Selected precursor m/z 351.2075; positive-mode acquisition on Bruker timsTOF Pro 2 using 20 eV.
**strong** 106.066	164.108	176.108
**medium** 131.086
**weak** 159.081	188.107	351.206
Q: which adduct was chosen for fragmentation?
[M+H]+
Formula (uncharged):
C22H26N2O2
What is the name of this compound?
N-{[4-(2-methylpropanamido)phenyl]methyl}-1-phenylcyclobutane-1-carboxamide
Translate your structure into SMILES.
CC(C)C(=O)Nc1ccc(CNC(=O)C2(c3ccccc3)CCC2)cc1
